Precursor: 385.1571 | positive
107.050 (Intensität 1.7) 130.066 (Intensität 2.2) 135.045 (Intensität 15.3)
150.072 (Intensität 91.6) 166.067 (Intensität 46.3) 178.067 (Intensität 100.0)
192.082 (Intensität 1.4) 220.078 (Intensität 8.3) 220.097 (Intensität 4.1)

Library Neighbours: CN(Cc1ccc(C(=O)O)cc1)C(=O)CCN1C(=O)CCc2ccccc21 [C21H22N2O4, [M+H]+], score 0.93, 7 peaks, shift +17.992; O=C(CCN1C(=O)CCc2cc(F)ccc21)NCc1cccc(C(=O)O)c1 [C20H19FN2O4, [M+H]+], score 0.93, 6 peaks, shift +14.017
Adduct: [M+H]+
Neutral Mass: 384.1485
Candidate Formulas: C24H20F4 (-0.8 ppm), C18H28ClF3OS (-0.8 ppm), C21H21FN2O4 (+3.4 ppm), C17H23F2N4O2P (-7.4 ppm); 115 CHNOPSFCl formulas within 10 ppm
Formula: C21H21FN2O4
Fragments: 220.097 C12H14NO3+; 220.078 C12H11FNO2+; 178.067 C10H9FNO+; 166.067 C9H9FNO+; 150.072 C9H9FN+
Name: 4-{[3-(6-fluoro-2-oxo-1,2,3,4-tetrahydroquinolin-1-yl)-N-methylpropanamido]methyl}benzoic acid
Smiles: CN(Cc1ccc(C(=O)O)cc1)C(=O)CCN1C(=O)CCc2cc(F)ccc21
Instrument: Bruker timsTOF Pro 2
Collision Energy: 40 eV
Ccs: 192.4
